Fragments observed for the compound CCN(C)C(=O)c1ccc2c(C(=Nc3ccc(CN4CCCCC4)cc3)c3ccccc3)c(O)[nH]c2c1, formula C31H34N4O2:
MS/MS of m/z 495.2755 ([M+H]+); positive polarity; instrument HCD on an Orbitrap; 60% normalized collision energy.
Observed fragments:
{58.029, 100} C2H4NO+; {86.060, 88} C4H8NO+; {104.049, 50} C7H6N+; {220.076, 26} C15H10NO+; {221.084, 22}; {248.071, 44} C16H10NO2+; {249.078, 8}; {307.145, 53}
